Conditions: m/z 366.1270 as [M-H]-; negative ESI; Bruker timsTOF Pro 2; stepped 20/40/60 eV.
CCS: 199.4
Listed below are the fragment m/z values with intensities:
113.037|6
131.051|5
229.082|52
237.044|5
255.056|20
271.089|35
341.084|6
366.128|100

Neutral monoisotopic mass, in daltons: 367.1332. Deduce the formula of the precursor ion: C20H17FN3O3-. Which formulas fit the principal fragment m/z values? 271.089 C15H12FN2O2-. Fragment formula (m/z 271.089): C15H12FN2O2-. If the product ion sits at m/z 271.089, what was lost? C5H5NO. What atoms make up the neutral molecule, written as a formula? C20H18FN3O3. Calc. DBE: 13. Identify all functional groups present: amide; benzene ring; aryl fluoride. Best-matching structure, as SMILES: Cc1noc(C)c1CC(=O)Nc1cccc(C(=O)Nc2ccc(F)cc2)c1. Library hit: 3-[2-(3,5-dimethyl-1,2-oxazol-4-yl)acetamido]-N-(4-fluorophenyl)benzamide.
